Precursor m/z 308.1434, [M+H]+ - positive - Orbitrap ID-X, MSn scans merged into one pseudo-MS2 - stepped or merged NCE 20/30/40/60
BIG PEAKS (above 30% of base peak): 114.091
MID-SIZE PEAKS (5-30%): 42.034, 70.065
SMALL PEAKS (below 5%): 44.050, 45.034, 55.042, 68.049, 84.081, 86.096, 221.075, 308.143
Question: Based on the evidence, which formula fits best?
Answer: C15H21N3O2S
Question: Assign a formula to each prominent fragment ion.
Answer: 114.091 C6H12NO+, 70.065 C4H8N+, 42.034 C2H4N+
Question: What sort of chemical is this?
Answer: Benzimidazoles
Question: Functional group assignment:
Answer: tertiary amine, thioether, benzene ring, morpholine, imidazole
Question: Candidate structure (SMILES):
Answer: CCOc1ccc2nc(SCCN3CCOCC3)[nH]c2c1
Question: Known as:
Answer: Fabomotizole
